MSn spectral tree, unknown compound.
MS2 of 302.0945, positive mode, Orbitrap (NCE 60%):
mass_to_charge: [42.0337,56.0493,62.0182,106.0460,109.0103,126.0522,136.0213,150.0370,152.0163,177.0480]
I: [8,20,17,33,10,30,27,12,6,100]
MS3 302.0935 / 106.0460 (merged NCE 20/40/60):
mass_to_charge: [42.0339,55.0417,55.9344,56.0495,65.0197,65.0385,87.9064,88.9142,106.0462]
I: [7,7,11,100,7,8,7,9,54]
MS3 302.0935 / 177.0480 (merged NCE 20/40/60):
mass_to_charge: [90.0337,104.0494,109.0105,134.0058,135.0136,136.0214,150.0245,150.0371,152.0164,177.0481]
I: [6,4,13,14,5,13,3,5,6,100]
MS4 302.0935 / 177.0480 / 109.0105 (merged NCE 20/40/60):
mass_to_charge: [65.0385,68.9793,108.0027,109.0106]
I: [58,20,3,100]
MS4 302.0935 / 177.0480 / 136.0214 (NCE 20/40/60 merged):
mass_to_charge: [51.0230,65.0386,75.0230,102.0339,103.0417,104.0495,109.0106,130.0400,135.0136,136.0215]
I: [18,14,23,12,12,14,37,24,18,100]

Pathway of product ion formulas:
C13H15F3N3S+, minus C9H9FN2S gives C4H6F2N+
C13H15F3N3S+, minus C4H6F3N gives C9H9N2S+, minus C2H3N gives C7H6NS+
Adduct: [M+H]+
Formula: C13H14F3N3S
Smiles: FC(F)(F)CN1CCN(c2nsc3ccccc23)CC1
Name: 3-[4-(2,2,2-trifluoroethyl)piperazin-1-yl]-1,2-benzothiazole
